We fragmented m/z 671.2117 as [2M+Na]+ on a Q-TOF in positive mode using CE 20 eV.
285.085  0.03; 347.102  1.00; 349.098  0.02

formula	C18H16N2O4
rdbe	12
groups	amide, imide, phenol, benzene ring
smiles	O=C(Nc1ccccc1O)c1ccc(CN2C(=O)CCC2=O)cc1
